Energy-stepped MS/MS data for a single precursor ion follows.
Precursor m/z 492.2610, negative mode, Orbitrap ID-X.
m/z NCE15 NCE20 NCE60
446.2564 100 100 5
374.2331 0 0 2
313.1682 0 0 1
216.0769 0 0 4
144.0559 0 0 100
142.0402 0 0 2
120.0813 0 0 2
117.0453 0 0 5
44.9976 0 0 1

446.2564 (C26H32N5O2-) is most intense at low collision energy but is overtaken by 144.0559 (C8H6N3-) at high collision energy.
Question: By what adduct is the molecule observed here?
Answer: [M+HCOO]-
Question: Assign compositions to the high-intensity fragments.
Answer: 446.2564 C26H32N5O2-; 144.0559 C8H6N3-
Question: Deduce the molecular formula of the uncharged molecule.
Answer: C26H33N5O2
Question: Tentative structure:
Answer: CCOC(=O)c1nc(NCCCN2CCN(c3cc(C)ccc3C)CC2)c2ccccc2n1
